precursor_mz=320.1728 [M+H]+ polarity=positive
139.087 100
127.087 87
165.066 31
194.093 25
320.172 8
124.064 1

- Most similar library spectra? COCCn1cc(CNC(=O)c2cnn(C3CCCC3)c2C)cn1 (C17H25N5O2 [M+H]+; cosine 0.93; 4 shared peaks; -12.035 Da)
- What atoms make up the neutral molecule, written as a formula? C15H21N5O3
- Proposed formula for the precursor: C15H22N5O3+
- Which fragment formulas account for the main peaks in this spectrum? 165.066 C8H9N2O2+; 139.087 C7H11N2O+; 127.087 C6H11N2O+
- Proposed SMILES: COc1c(CNC(=O)c2nn3c(c2C)OCCC3)c(C)nn1C
- MS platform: Bruker timsTOF Pro 2
- Collision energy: 20 eV
